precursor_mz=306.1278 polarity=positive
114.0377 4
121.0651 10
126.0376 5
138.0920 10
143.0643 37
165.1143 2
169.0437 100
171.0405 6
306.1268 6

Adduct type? [M+H]+. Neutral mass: 305.1198. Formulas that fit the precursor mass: C15H19N3O2S (+2.4 ppm), C13H21FNO4P (+4.3 ppm), C8H19F3N5O2P (-7.6 ppm), C16H20NO3P (+8.0 ppm); 39 CHNOPSFCl formulas within 10 ppm. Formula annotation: C15H19N3O2S. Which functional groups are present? phenol; urea; benzene ring; thiazole. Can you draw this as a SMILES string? Cc1cnc(CCNC(=O)NCCc2ccc(O)cc2)s1. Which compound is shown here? 1-[2-(4-hydroxyphenyl)ethyl]-3-[2-(5-methyl-1,3-thiazol-2-yl)ethyl]urea. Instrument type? Bruker timsTOF Pro 2. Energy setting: 20 eV. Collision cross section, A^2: 165.0.
